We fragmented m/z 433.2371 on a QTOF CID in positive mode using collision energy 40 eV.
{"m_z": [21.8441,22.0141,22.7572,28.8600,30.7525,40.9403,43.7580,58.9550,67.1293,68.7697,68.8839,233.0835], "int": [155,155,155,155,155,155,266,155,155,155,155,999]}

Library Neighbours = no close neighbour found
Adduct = [M+H]+
Formula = C23H33ClN4O2
Rdbe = 9
Groups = secondary amine; tertiary amine; benzene ring; morpholine; pyrazole; aryl chloride
Smiles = Cc1nn(Cc2ccccc2Cl)c(C)c1CNCC(C1CCOC1)N1CCOCC1
